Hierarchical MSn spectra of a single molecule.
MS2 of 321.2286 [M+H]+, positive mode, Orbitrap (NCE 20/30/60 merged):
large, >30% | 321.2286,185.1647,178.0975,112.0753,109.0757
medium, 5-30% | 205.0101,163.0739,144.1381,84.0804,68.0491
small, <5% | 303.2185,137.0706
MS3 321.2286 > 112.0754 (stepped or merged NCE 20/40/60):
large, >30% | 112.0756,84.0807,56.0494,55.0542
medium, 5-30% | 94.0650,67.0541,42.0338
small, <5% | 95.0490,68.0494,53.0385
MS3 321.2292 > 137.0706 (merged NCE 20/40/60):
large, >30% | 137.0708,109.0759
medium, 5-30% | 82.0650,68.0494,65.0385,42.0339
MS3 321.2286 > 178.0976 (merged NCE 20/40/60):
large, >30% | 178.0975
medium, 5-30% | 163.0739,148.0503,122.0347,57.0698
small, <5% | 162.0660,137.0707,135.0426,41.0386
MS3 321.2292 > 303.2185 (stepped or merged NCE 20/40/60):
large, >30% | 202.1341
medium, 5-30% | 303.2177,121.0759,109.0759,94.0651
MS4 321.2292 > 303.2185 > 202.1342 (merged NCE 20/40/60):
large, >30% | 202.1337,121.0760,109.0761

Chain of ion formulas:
C17H29N4O2+ -(C11H19N3O)-> C6H10NO+
C17H29N4O2+ -(C10H20N2O)-> C7H9N2O+
C17H29N4O2+ -(C8H17NO)-> C9H12N3O+
C17H29N4O2+ -(H2O)-> C17H27N4O+ -(C5H11NO)-> C12H16N3+
1. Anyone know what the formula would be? C17H28N4O2
2. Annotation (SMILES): Cc1n[nH]c(C)c1CC(=O)N1CCC(C(=O)NCC(C)C)CC1
